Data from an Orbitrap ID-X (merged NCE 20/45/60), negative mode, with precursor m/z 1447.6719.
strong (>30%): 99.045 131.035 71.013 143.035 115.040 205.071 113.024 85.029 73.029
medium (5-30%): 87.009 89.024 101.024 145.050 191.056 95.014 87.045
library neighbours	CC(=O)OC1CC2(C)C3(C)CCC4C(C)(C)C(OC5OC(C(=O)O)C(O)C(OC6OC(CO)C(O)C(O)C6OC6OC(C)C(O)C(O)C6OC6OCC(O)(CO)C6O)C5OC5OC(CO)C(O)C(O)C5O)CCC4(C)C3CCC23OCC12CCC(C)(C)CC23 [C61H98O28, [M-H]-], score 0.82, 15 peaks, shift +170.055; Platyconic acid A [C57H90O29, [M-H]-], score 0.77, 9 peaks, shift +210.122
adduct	[M-H]-
formula	C69H108O32
fragments	205.071 C8H13O6-; 143.035 C6H7O4-; 131.035 C5H7O4-; 115.040 C5H7O3-; 113.024 C5H5O3-; 99.045 C5H7O2-; 85.029 C4H5O2-; 71.013 C3H3O2-
class	Lipids and lipid-like molecules > Prenol lipids > Terpene glycosides
np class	Terpenoids / Triterpenoids / Oleanane triterpenoids
smiles	CC=C(C)C(=O)OC1C(OC(=O)C(C)=CC)C23C(O)CC4(C)C5(C)CCC6C(C)(C)C(OC7OC(C(=O)O)C(O)C(OC8OC(CO)C(O)C(O)C8OC8OC(C)C(O)C(O)C8OC8OCC(O)C(O)C8O)C7OC7OC(CO)C(O)C(O)C7O)CCC6(C)C5CCC4(OC2O)C3CC1(C)C
